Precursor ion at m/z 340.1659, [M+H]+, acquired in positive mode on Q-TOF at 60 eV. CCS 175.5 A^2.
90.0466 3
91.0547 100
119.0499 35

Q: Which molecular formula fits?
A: C19H21N3O3
Q: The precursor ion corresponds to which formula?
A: C19H22N3O3+
Q: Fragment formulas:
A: 119.0499 C8H7O+; 91.0547 C7H7+; 90.0466 C7H6+
Q: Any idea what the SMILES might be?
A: NC(=O)c1ccccc1OCc1cccc(C(=O)N2CCC(N)C2)c1
